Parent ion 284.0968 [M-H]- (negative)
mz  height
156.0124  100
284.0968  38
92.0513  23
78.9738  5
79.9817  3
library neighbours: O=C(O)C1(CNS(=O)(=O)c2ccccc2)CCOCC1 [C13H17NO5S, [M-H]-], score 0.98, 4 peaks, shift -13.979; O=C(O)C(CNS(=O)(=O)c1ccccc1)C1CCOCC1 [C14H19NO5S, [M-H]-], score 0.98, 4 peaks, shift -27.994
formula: C13H19NO4S
smiles: CC(C)(C)C(CC(=O)O)NS(=O)(=O)c1ccccc1
instrument: Bruker timsTOF Pro 2
collision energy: stepped 20/40/60 eV
ccs: 162.1
